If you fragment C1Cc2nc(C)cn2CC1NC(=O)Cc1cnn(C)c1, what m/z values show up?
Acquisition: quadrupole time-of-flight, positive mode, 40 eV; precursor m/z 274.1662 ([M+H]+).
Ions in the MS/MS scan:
msms = [
    (95.061,68),
    (109.077,28),
    (120.069,17),
    (133.076,21),
    (135.092,100),
    (153.103,13),
    (274.167,20)
]
